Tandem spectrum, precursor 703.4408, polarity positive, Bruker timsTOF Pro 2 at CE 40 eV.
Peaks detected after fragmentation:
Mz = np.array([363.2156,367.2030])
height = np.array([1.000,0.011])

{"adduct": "[2M+Na]+", "formula": "C20H28N4O", "fragments": "363.2156 C20H28N4NaO+"}
